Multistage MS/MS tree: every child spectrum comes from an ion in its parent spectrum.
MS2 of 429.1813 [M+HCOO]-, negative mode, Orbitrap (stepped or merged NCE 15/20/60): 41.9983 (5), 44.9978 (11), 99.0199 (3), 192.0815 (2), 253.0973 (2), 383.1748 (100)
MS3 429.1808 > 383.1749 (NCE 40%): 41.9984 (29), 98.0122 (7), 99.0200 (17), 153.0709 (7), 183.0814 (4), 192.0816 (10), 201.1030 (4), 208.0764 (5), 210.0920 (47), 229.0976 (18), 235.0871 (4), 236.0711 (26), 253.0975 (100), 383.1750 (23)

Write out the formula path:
C26H25N2O4- -(CH2O2)-> C25H23N2O2-
Formula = C25H24N2O2
Smiles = O=C(CNC(=O)c1ccc(-c2ccccc2)cc1)NC1CCCc2ccccc21
